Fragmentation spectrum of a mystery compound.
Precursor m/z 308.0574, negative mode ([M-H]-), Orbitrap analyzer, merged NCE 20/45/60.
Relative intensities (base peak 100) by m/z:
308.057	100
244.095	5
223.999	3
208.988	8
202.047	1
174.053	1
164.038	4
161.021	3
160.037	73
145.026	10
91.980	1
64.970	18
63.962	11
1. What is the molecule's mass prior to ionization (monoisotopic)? 309.0646
2. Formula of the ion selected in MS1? C12H13F3NO3S-
3. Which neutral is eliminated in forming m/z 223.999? C2H9FO2
4. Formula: C12H14F3NO3S
5. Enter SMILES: O=S(=O)(NCC1CCCO1)c1cccc(C(F)(F)F)c1
